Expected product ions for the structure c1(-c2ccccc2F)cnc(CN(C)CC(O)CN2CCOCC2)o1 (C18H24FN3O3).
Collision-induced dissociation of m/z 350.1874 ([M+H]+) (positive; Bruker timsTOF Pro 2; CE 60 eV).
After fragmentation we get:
mz,intensity
100.0760,999
121.0451,837
101.0389,245
102.0915,221
98.0604,135
144.1022,130
123.0241,125
70.0655,65
176.0508,44
72.0810,43
75.0231,23
130.0866,21
129.0456,21
